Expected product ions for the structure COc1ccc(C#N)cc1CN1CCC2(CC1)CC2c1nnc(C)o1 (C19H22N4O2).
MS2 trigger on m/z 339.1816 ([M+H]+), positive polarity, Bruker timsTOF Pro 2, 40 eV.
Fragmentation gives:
strong (>30%): 146.0608 [C9H8NO+] 116.0501 [C8H6N+]
medium (5-30%): 118.0660 [C8H8N+] 89.0393 [C7H5+] 144.0564 [C8H6N3+]
weak (<5%): 165.1029 [C9H13N2O+] 91.0548 [C7H7+]
